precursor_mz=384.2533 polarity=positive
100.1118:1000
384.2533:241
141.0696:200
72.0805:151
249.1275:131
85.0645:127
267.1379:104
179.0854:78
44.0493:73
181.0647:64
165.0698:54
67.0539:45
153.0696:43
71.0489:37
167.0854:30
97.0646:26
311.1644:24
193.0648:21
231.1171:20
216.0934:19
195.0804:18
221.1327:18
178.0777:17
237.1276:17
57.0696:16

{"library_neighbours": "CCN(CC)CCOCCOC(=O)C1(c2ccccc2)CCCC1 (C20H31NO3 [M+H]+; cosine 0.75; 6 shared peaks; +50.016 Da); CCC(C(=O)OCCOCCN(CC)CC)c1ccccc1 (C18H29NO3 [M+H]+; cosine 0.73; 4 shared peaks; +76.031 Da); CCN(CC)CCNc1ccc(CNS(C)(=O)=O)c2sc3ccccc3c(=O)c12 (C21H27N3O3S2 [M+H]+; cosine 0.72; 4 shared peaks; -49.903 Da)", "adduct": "[M+H]+", "candidate_formulas": "C24H33NO3 (-0.1 ppm), C15H35FN5O3P (-0.3 ppm), C19H33F4NO2 (+3.3 ppm); 16 CHNOPSFCl formulas within 5 ppm", "formula": "C24H33NO3", "precursor_ion": "C24H34NO3+", "fragments": "141.0696 C11H9+, 100.1118 C6H14N+, 72.0805 C4H10N+", "class": "Benzenoids > Naphthalenes", "smiles": "CCN(CC)CCOC(=O)C(Cc1cccc2ccccc12)CC1CCCO1", "instrument": "Orbitrap ID-X", "collision_energy": "merged NCE 20/30/60"}
